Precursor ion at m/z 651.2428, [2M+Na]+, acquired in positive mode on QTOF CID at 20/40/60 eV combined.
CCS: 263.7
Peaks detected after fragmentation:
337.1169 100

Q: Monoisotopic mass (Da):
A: 314.1267
Q: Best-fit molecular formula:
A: C17H18N2O4
